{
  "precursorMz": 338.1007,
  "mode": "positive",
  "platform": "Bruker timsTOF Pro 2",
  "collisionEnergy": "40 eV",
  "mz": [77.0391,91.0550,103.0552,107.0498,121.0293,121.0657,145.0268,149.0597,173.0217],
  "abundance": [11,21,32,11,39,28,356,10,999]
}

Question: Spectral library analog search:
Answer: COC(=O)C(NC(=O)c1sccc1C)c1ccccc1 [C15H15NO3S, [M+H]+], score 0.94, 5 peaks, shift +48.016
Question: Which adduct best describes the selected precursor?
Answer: [M+H]+
Question: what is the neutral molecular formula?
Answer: C17H14F3NO3
Question: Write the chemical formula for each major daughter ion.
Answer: 173.0217 C8H4F3O+, 145.0268 C7H4F3+
Question: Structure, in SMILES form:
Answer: O=C(NCC1COc2ccccc2O1)c1ccc(C(F)(F)F)cc1
